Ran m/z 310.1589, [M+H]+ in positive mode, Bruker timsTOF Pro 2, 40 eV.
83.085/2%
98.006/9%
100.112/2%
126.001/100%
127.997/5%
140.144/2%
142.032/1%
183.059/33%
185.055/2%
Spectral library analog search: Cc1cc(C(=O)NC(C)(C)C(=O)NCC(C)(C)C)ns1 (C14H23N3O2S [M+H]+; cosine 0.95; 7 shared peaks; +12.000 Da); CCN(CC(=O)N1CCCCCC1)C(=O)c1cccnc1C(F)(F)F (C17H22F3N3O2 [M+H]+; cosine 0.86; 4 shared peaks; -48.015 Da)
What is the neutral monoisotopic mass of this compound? 309.1511
Which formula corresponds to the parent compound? C15H23N3O2S
Major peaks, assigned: 183.059 C8H11N2OS+, 126.001 C5H4NOS+, 98.006 C4H4NS+
Proposed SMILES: Cc1cc(C(=O)NC(C)(C)C(=O)NCC2CCCC2)ns1
